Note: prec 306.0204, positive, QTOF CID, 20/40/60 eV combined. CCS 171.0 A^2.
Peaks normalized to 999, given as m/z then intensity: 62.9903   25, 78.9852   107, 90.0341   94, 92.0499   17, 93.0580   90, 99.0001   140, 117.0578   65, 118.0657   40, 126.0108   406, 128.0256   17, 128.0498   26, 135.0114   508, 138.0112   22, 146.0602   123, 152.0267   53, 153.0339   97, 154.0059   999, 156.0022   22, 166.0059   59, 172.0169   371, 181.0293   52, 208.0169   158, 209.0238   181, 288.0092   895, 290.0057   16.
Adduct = [M+H]+
Formula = C11H12ClNO5S
Smiles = CC(C(=O)Nc1cc(Cl)cc(C(=O)O)c1)S(C)(=O)=O
Name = 3-chloro-5-(2-methanesulfonylpropanamido)benzoic acid
